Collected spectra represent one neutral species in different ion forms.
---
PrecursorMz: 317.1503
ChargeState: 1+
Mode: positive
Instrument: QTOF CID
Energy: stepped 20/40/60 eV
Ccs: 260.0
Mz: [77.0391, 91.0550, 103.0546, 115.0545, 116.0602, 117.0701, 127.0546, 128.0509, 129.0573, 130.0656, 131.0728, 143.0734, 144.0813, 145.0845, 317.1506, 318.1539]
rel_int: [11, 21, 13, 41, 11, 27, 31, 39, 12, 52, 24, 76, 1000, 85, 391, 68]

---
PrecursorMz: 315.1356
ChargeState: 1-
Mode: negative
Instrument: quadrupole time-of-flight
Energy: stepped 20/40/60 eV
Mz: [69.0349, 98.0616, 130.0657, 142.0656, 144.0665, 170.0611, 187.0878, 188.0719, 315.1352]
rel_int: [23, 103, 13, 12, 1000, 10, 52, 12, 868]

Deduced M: 316.1430 from 317.1503 as [M+H]+; 316.1429 from 315.1356 as [M-H]-.
Formula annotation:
C17H20N2O4
Fragment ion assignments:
from the [M+H]+ precursor, 144.0813 C10H10N+; 143.0734 C10H9N+; 130.0656 C9H8N+; 128.0509 C9H6N+; 115.0545 C9H7+
Write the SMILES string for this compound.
C1CC(O)(C(=O)O)CCN1C(=O)Cn1c(C)cc2ccccc21
